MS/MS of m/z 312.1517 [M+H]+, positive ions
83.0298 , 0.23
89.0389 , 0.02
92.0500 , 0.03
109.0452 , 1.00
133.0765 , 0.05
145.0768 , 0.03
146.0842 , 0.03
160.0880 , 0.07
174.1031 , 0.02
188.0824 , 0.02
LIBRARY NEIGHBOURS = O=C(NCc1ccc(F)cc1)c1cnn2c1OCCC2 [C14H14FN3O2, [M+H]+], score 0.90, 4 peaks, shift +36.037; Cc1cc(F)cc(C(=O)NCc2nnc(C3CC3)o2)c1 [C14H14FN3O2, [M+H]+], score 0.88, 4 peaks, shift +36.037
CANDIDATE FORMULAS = C12H26ClN3O2S (+3.2 ppm), C18H18FN3O (+3.3 ppm), C10H19F6N3O (+3.8 ppm), C11H15F2N9 (+8.3 ppm), C9H22ClN7O3 (-9.1 ppm); 28 CHNOPSFCl formulas within 10 ppm
FORMULA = C18H18FN3O
RDBE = 11
SMILES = Cc1ccc2nc(CN(C)Cc3ccc(F)cc3)cc(=O)n2c1
INSTRUMENT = Bruker timsTOF Pro 2
COLLISION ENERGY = 60 eV
